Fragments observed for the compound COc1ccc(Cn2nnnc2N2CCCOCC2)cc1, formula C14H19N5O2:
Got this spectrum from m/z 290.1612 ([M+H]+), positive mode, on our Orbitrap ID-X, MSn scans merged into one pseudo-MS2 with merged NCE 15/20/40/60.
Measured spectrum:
51.023	66	C4H3+
52.031	44	C4H4+
65.039	48	C5H5+
77.039	86	C6H5+
78.046	452	C6H6+
91.054	150	C7H7+
95.049	129	C6H7O+
106.041	41	C7H6O+
121.065	999	C8H9O+
